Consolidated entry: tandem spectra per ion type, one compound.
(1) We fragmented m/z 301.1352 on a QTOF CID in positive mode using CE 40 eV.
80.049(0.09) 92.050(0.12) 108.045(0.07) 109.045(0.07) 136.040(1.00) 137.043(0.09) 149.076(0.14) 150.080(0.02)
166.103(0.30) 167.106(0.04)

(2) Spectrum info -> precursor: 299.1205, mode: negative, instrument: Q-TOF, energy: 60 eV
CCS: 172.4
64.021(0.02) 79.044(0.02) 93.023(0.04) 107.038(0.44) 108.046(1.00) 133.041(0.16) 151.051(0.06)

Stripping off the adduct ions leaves 300.1279 from 301.1352 as [M+H]+, 300.1278 from 299.1205 as [M-H]-.
FORMULA	C17H17FN2O2
FRAGMENTS	from the [M+H]+ precursor, 166.103 C10H13FN+; 149.076 C10H10F+; 136.040 C7H6NO2+; 92.050 C6H6N+; 80.049 C5H6N+
SMILES	Cc1cc(=O)c(C(=O)N2Cc3cc(F)ccc3CC2C)c[nH]1
NAME	5-(7-fluoro-3-methyl-1,2,3,4-tetrahydroisoquinoline-2-carbonyl)-2-methyl-1,4-dihydropyridin-4-one
